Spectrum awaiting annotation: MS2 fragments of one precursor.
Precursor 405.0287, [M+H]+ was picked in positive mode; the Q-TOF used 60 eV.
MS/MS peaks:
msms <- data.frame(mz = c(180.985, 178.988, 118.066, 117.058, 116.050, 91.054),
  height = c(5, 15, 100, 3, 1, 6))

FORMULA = C16H12ClF3N2O3S
SMILES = NC(=O)C1Cc2ccccc2N1S(=O)(=O)c1ccc(Cl)c(C(F)(F)F)c1
